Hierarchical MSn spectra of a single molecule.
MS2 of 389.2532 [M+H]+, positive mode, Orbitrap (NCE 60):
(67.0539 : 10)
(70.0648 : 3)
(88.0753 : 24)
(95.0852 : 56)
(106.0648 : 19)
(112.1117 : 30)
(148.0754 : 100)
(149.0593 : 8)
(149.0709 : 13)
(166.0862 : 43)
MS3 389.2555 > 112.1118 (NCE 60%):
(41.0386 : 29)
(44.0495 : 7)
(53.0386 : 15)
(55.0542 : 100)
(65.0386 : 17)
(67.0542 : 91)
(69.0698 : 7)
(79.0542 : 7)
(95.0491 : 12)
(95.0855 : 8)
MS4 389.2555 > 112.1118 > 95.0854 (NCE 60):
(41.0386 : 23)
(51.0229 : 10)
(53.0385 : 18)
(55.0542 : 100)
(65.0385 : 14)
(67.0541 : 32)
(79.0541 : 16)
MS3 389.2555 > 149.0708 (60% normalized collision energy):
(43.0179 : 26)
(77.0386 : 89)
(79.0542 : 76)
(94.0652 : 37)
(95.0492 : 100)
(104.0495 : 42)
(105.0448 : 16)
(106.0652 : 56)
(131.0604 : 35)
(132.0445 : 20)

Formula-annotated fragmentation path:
C21H33N4O3+ -(C14H19N3O3)-> C7H14N+ -(H3N)-> C7H11+
C21H33N4O3+ -(C13H24N2O2)-> C8H9N2O+
{"formula": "C21H32N4O3", "smiles": "CC(=O)Nc1cccc(CNC(=O)NCC2(N3CCOCC3)CCCCC2)c1"}
